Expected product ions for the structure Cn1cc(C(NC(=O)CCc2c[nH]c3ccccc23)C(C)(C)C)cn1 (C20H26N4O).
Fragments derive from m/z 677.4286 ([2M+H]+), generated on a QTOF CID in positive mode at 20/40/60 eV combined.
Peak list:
peaks:
  95.060: 44  # C5H7N2+
  109.077: 42
  281.139: 29  # C16H17N4O+
  339.218: 100  # C20H27N4O+
